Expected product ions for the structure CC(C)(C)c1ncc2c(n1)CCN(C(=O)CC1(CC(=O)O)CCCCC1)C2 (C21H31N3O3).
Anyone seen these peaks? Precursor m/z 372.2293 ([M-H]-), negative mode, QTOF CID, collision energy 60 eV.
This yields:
30-100%: 135.0924 [C8H11N2-]; 161.1075 [C10H13N2-]; 163.1235 [C10H15N2-]; 173.1084 [C11H13N2-] | 5-30%: 109.0654 [C7H9O-]; 137.0968 [C9H13O-]; 154.1242 [C9H16NO-]; 158.0854 [C10H10N2-]; 159.0933 [C10H11N2-]; 180.1033 [C10H14NO2-]; 187.1232; 188.1195 [C11H14N3-]; 189.1398; 190.1339; 202.0976 | 0-5%: 157.0765 [C10H9N2-]
